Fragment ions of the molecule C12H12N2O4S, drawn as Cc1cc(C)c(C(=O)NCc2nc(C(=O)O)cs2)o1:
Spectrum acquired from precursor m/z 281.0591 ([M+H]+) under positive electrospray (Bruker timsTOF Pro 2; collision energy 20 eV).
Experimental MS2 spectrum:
123.0449 1.00 [C7H7O2+]
141.9964 0.05 [C5H4NO2S+]
166.9920 0.05 [C6H3N2O2S+]
185.0023 0.05 [C6H5N2O3S+]
263.0491 0.08 [C12H11N2O3S+]
281.0588 0.06 [C12H13N2O4S+]
CCS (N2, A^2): 161.7
